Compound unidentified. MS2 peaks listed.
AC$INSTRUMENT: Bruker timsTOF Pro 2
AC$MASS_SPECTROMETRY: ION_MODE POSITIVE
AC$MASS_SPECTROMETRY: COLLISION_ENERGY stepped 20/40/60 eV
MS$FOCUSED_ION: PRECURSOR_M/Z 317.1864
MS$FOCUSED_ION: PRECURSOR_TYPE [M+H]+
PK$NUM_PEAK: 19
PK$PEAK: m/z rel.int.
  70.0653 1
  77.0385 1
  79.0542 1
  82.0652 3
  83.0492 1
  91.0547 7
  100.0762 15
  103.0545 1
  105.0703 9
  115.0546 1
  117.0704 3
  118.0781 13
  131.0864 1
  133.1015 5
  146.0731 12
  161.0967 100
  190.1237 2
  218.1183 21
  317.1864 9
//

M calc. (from [M+H]+): 317.1864 - 1.0073 = 316.1791 Da
Against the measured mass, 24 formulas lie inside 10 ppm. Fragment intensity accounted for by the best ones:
C18H24N2O3 +1.4 ppm, 100%
C12H25N6O2P +4.6 ppm, 99%
C11H21FN8O2 +6.2 ppm, 99%
C14H20N8O +9.9 ppm, 89%
C18H24N2O3 is favoured by the fragmentation data (+1.4 ppm; RDBE 8).
Working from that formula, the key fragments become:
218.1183 C13H16NO2+, loss of C5H9NO
161.0967 C11H13O+, loss of C7H12N2O2
146.0731 C10H10O+, loss of C8H15N2O2
118.0781 C9H10+, loss of C9H15N2O3
100.0762 C5H10NO+, loss of C13H15NO2
The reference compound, C1CN(C(=O)CNC(=O)c2ccc(C(C)(C)C)cc2)C12COC2, has the formula C18H24N2O3.
